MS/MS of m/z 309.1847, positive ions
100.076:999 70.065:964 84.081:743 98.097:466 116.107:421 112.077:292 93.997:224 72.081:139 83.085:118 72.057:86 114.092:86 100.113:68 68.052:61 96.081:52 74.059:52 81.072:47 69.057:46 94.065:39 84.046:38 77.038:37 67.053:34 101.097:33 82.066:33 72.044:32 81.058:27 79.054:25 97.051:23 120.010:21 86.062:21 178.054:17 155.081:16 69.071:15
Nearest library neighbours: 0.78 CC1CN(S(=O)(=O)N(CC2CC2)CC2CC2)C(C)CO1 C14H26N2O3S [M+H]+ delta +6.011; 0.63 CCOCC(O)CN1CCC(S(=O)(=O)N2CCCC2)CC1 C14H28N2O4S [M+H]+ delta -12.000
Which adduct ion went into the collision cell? [M+H]+
Composition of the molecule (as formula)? C13H28N2O4S
Major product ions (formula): 116.107 C6H14NO+, 100.076 C5H10NO+, 98.097 C6H12N+, 84.081 C5H10N+, 70.065 C4H8N+
SMILES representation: CC1CN(S(=O)(=O)N(C)C(CO)C(C)(C)C)C(C)CO1
Instrument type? Bruker timsTOF Pro 2
Energy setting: 60 eV
CCS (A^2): 165.6
